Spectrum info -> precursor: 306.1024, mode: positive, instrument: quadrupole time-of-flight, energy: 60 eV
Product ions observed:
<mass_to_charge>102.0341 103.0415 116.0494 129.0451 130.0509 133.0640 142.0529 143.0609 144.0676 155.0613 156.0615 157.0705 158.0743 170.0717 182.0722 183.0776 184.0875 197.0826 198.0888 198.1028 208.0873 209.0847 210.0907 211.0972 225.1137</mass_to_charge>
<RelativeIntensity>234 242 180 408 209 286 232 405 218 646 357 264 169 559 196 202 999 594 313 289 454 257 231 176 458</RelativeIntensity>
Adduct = [M+H]+
Neutral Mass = 305.0946
Formula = C13H15N5O2S
Fragments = 225.1137 C13H13N4+; 208.0873 C13H10N3+; 197.0826 C11H9N4+; 184.0875 C11H10N3+; 170.0717 C10H8N3+
Name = 2-({2-methylpyrazolo[1,5-a]quinazolin-5-yl}amino)ethane-1-sulfonamide
Smiles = Cc1cc2nc(NCCS(N)(=O)=O)c3ccccc3n2n1
